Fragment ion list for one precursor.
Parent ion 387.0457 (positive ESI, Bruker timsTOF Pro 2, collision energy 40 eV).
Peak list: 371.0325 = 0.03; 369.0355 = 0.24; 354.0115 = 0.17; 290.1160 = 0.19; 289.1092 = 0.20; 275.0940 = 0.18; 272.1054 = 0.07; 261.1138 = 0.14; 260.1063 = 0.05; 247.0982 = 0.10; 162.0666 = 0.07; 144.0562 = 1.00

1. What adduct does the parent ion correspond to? [M+H]+
2. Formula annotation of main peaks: 369.0355 C17H14BrN4O+; 290.1160 C17H14N4O+; 289.1092 C17H13N4O+; 275.0940 C16H11N4O+; 144.0562 C8H6N3+
3. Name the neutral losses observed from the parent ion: H2O (water) to 369.0355
4. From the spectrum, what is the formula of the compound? C17H15BrN4O2
5. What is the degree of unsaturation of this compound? 12
6. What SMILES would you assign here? COc1cc(Br)cc(C)c1NC(=O)c1cc(-n2cccn2)ccn1
